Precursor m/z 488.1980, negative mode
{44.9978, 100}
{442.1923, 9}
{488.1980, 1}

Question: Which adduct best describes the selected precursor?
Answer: [M+HCOO]-
Question: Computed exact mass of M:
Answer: 443.1991
Question: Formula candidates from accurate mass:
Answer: C30H25N3O (+0.1 ppm), C22H29N5O3S (+1.5 ppm), C22H29F4N3S (-4.6 ppm); 68 CHNOPSFCl formulas within 5 ppm
Question: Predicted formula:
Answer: C22H29N5O3S
Question: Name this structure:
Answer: 2-({6-[4-(3-METHOXYPHENYL)PIPERAZIN-1-YL]PYRIMIDIN-4-YL}SULFANYL)-N-[(OXOLAN-2-YL)METHYL]ACETAMIDE
Question: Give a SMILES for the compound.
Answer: O=C(CSc1cc(N2CCN(c3cccc(OC)c3)CC2)ncn1)NCC1CCCO1
Question: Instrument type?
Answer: Orbitrap ID-X
Question: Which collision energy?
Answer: NCE 15
